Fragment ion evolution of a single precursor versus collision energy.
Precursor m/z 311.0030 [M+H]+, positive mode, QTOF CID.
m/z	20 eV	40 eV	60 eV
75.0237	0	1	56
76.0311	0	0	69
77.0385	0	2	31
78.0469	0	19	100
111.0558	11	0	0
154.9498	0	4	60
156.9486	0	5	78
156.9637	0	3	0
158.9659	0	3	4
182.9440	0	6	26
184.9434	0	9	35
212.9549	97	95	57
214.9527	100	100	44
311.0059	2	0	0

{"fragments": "212.9549 C8H6BrO2+; 182.9440 C7H4BrO+; 154.9498 C6H4Br+; 111.0558 C5H7N2O+; 78.0469 C6H6+; 77.0385 C6H5+; 76.0311 C6H4+; 75.0237 C6H3+", "formula": "C12H11BrN2O3", "smiles": "N(CC#C)C(=O)NCc1cc(Br)c2c(c1)OCO2"}
